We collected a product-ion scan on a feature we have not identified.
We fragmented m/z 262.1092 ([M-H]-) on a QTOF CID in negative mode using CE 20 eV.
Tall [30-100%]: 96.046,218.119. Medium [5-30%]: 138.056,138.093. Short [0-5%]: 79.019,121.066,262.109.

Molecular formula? C14H17NO4. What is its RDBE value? 7. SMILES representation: O=C(CC1=CCCCC1)NCc1ccc(C(=O)O)o1.
